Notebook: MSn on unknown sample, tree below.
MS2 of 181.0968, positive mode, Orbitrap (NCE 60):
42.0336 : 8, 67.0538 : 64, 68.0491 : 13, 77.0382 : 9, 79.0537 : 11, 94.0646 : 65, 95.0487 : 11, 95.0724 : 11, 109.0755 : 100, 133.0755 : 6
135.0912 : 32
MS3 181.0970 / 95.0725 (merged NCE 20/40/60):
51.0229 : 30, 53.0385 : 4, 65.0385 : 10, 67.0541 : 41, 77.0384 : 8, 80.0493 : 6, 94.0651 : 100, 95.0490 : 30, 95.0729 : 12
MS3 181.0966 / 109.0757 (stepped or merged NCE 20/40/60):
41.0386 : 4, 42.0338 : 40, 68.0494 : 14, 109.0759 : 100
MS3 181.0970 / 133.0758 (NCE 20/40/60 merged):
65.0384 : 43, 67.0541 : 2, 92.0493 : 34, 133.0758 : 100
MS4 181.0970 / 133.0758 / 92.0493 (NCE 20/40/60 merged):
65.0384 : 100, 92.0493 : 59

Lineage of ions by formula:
C9H13N2O2+, minus C3H4O2 gives C6H9N2+
C9H13N2O2+, minus CH4O2 gives C8H9N2+, minus C2H3N gives C6H6N+
Adduct: [M+H]+
Formula: C9H12N2O2
Smiles: Cc1nc2c([nH]1)CC(C(=O)O)CC2
